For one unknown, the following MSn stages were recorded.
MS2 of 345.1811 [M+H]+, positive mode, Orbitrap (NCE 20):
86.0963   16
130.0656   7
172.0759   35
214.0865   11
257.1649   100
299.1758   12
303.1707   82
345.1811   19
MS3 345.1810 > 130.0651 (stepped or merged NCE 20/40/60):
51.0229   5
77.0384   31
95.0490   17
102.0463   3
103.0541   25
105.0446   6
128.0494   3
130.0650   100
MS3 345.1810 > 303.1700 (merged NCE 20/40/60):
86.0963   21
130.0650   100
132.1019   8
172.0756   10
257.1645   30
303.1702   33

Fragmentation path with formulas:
C19H25N2O4+ -(C10H17NO4)-> C9H8N+
C19H25N2O4+ -(C2H2O)-> C17H23N2O3+
FORMULA	C19H24N2O4
SMILES	CC(=O)c1cn(CCC(=O)NC(CC(C)C)C(=O)O)c2ccccc12
